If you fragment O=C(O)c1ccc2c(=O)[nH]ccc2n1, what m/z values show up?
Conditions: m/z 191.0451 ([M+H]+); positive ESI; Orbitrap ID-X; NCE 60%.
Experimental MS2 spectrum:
163.050;0.16(C8H7N2O2+) 145.039;0.28(C8H5N2O+) 135.055;0.04 120.044;0.04 117.044;1.00(C7H5N2+) 108.044;0.05 102.034;0.02 90.033;0.33 81.033;0.03 80.049;0.02 65.038;0.03 63.023;0.10
